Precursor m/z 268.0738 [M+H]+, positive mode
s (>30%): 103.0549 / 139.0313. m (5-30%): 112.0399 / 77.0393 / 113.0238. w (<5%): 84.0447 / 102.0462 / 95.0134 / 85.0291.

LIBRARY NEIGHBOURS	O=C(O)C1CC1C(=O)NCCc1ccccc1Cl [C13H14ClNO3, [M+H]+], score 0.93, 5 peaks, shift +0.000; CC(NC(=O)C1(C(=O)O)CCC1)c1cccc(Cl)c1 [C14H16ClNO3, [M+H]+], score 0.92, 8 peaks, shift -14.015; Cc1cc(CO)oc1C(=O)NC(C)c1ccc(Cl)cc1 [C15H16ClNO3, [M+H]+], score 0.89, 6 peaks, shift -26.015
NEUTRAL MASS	267.0662
CANDIDATE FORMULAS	C13H14ClNO3 (+1.1 ppm), C9H15FNO5P (-2.5 ppm), C9H15F2N3S2 (-3.8 ppm), C9H12F3N3OS (+4.5 ppm), C6H11ClFN7O2 (+6.9 ppm); 27 CHNOPSFCl formulas within 10 ppm
FORMULA	C13H14ClNO3
DIAGNOSTIC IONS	77.0393 = phenyl
RDBE	7
SMILES	CC(NC(=O)C1CC1C(=O)O)c1ccccc1Cl
INSTRUMENT	Bruker timsTOF Pro 2
COLLISION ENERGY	40 eV
CCS	160.3
